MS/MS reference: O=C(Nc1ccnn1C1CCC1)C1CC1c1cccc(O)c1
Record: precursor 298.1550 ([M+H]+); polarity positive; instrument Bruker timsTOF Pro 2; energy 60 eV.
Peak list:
{"ms2": {"77.039": [37, "C6H5+"], "79.055": [41, "C6H7+"], "84.056": [62, "C3H6N3+"], "91.055": [6, "C7H7+"], "94.041": [6, "C4H4N3+"], "96.056": [21, "C4H6N3+"], "103.055": [43, "C8H7+"], "105.070": [100, "C8H9+"], "107.049": [14, "C7H7O+"], "110.036": [6, "C4H4N3O+"], "115.055": [91, "C9H7+"], "127.055": [8, "C10H7+"], "131.050": [19, "C9H7O+"], "133.065": [32, "C9H9O+"], "143.049": [16, "C10H7O+"], "144.057": [12, "C8H6N3+"]}}
Collision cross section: 180.2
